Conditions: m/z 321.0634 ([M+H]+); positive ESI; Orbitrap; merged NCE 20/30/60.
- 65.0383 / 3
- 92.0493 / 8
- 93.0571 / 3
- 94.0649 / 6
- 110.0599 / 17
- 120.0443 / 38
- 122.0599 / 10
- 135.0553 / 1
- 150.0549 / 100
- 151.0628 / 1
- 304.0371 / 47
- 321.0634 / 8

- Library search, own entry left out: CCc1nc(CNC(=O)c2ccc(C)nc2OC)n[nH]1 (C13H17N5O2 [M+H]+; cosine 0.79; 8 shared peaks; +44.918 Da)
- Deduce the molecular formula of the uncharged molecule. C15H13ClN2O4
- Can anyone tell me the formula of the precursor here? C15H14ClN2O4+
- Can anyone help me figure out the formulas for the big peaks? 304.0371 C15H11ClNO4+, 150.0549 C8H8NO2+, 122.0599 C7H8NO+, 120.0443 C7H6NO+, 110.0599 C6H8NO+, 94.0649 C6H8N+, 93.0571 C6H7N+, 92.0493 C6H6N+
- Which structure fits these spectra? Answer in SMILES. COC(=O)c1cccnc1COc1ccc(Cl)cc1C(N)=O
